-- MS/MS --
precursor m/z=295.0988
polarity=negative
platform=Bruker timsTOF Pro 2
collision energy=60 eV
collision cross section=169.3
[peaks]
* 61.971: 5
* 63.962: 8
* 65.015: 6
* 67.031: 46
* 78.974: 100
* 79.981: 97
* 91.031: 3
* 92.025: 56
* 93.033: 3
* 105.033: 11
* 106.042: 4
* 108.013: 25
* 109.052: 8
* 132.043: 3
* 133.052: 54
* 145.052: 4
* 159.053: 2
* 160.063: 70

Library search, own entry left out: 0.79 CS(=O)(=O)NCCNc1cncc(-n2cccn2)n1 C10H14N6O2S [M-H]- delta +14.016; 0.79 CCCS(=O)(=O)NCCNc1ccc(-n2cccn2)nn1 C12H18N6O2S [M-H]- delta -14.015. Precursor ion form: [M-H]-. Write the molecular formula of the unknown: C11H16N6O2S. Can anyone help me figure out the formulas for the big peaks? 160.063 C7H6N5-; 133.052 C6H5N4-; 92.025 C4H2N3-; 79.981 H2NO2S-; 78.974 HNO2S-. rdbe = 7. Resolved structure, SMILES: c1(NCCNS(=O)(=O)CC)cncc(-n2cccn2)n1.
